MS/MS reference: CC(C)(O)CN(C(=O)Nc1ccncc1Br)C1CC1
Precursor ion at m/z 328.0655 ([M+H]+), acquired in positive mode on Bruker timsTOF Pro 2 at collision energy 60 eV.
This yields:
m/e	67.0426	92.0378	93.0451	94.0528	119.0244	120.0325	172.9713	198.9507
Height	3	10	39	86	10	28	100	39
annotation	C4H5N+	C5H4N2+	C5H5N2+	C5H6N2+	C6H3N2O+	C6H4N2O+	C5H6BrN2+	C6H4BrN2O+
Collision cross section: 166.9
